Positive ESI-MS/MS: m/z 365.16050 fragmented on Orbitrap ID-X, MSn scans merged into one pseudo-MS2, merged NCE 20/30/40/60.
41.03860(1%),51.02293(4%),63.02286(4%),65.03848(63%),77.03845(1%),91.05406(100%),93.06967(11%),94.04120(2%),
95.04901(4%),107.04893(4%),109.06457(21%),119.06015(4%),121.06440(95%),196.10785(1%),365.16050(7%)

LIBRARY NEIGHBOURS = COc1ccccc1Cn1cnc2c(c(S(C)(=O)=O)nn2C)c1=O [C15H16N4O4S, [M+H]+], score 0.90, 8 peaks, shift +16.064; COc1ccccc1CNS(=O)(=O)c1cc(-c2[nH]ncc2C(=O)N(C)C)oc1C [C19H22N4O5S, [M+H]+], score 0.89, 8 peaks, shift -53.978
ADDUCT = [M+H]+
NEUTRAL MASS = 364.1535
CANDIDATE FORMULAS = C20H20N4O3 (-0.9 ppm), C14H25ClF4N2O2 (-2.3 ppm), C17H29FO3S2 (-2.7 ppm), C13H26F2O9 (-3.5 ppm), C13H25FN6OS2 (+4.7 ppm); 39 CHNOPSFCl formulas within 5 ppm
FORMULA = C20H20N4O3
DIAGNOSTIC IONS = 91.05406 = benzyl/tropylium
SMILES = COc1ccccc1Cn1cnc2cc(C(=O)N3CCNC(=O)C3)ccc21
